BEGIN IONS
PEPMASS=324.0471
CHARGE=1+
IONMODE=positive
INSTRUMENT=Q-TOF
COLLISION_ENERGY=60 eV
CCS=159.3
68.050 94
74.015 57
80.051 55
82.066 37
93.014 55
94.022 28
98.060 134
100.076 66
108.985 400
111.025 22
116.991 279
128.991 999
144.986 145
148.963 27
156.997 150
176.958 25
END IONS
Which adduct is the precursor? [M+H]+. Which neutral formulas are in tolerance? C12H15ClFNO4S (+1.2 ppm), C10H17ClF3NOS2 (+1.9 ppm), C12H12ClF2NO5 (+8.1 ppm), C13H13F4NS2 (-8.5 ppm), C9H14F4NO3PS (+9.3 ppm); 88 CHNOPSFCl formulas within 10 ppm. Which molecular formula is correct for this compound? C12H15ClFNO4S. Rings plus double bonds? 5. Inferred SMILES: COC1CC(CO)N(S(=O)(=O)c2ccc(F)cc2Cl)C1.
